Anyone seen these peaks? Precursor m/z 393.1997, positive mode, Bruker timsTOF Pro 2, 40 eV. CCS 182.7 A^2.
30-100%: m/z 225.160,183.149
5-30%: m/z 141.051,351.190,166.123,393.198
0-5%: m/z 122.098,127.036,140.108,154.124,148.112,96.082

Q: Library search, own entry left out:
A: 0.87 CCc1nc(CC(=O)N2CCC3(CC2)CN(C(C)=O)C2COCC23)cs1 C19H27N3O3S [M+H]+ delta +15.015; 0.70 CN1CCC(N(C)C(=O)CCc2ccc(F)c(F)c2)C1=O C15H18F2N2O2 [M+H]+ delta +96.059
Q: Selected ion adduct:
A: [M+H]+
Q: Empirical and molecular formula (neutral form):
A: C21H26F2N2O3
Q: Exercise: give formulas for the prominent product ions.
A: 351.190 C19H25F2N2O2+, 225.160 C12H21N2O2+, 183.149 C10H19N2O+, 166.123 C10H16NO+, 141.051 C8H7F2+
Q: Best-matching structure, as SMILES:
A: CC(=O)N1CC2(CCN(C(=O)CCc3cc(F)ccc3F)CC2)C2COCC21
